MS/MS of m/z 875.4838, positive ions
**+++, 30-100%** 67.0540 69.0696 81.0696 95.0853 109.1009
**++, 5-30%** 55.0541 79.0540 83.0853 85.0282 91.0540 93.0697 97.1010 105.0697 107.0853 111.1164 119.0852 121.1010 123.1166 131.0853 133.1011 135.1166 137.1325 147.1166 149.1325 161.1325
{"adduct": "[M+H]+", "formula": "C40H74O20", "fragments": "95.0853 C7H11+, 81.0696 C6H9+, 67.0540 C5H7+", "groups": "carboxylic acid; alcohol; glycoside; long alkyl chain", "name": "3,15,21-tris[[(2R,3R,4S,5S,6R)-3,4,5-trihydroxy-6-(hydroxymethyl)oxan-2-yl]oxy]docosanoic acid", "smiles": "CC(CCCCCC(CCCCCCCCCCCC(CC(=O)O)OC1OC(CO)C(O)C(O)C1O)OC1OC(CO)C(O)C(O)C1O)OC1OC(CO)C(O)C(O)C1O", "instrument": "Orbitrap ID-X", "collision_energy": "60% (normalized)"}
